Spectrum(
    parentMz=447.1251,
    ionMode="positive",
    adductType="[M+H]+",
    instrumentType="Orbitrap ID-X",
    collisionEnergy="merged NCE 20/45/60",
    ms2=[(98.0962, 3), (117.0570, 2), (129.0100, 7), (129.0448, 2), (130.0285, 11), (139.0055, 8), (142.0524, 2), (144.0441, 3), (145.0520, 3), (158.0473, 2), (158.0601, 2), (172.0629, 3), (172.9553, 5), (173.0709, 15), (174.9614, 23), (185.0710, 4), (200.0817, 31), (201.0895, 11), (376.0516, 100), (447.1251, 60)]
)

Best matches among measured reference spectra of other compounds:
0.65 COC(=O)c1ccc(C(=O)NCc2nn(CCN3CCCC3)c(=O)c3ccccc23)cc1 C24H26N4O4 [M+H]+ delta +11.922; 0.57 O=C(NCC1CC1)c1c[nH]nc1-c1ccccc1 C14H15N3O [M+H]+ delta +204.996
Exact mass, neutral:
446.1179
Best-fit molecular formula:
C21H23ClN4O3S
Formula, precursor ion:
C21H24ClN4O3S+
Label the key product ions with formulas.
376.0516 C17H15ClN3O3S+, 200.0817 C11H10N3O+, 174.9614 C6H4ClO2S+
Structure, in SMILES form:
O=c1c2ccccc2c(CNS(=O)(=O)c2cccc(Cl)c2)nn1CCN1CCCC1
